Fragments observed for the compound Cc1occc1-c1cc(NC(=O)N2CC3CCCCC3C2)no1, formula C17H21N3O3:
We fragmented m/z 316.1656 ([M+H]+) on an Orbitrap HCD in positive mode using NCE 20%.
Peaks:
{109.0284, 150}; {109.1011, 101} [C8H13+]; {126.1276, 191} [C8H16N+]; {135.0804, 89} [C9H11O+]; {152.1069, 605} [C9H14NO+]; {191.0451, 97} [C9H7N2O3+]; {208.0717, 38} [C9H10N3O3+]; {220.0718, 38} [C10H10N3O3+]; {316.1655, 1000} [C17H22N3O3+]
